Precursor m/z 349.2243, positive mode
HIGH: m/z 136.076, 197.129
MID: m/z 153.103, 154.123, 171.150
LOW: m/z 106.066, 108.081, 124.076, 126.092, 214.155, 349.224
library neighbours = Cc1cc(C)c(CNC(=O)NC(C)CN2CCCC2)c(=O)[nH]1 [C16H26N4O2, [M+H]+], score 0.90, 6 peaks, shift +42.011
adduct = [M+H]+
candidate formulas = C16H33N2O4P (-2.2 ppm), C18H28N4O3 (+2.5 ppm), C15H32N4O3S (-7.1 ppm), C18H31ClF2N2 (+7.6 ppm), C15H30ClFN6 (-9.8 ppm); 21 CHNOPSFCl formulas within 10 ppm
formula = C18H28N4O3
fragments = 197.129 C10H17N2O2+; 171.150 C9H19N2O+; 154.123 C9H16NO+; 153.103 C8H13N2O+; 136.076 C8H10NO+; 106.066 C7H8N+
rdbe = 7
smiles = CCC(CCNC(=O)NCc1ccc(C)nc1OC)N1CCCC1=O
instrument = Bruker timsTOF Pro 2
collision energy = 20 eV
ccs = 184.0
